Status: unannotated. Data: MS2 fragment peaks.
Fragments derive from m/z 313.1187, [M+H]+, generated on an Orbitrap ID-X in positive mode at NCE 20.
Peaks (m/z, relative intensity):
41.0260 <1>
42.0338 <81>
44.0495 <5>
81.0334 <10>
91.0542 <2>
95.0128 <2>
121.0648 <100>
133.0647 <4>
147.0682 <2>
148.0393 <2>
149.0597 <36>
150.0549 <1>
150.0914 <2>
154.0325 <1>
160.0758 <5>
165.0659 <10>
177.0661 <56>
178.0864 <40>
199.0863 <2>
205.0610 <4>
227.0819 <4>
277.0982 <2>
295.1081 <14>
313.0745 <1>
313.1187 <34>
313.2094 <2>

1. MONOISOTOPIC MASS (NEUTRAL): 312.1110
2. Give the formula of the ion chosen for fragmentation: C17H17N2O4+
3. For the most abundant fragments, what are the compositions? 178.0864 C10H12NO2+, 177.0661 C9H9N2O2+, 149.0597 C9H9O2+, 121.0648 C8H9O+, 42.0338 C2H4N+
4. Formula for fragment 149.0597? C9H9O2+
5. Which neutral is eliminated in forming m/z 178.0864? C7H5NO2
6. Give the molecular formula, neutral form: C17H16N2O4
7. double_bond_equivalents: 11
8. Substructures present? amide; benzene ring; furan
9. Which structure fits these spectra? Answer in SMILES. Cc1ccccc1OCC(=O)NCc1cc(-c2ccco2)on1
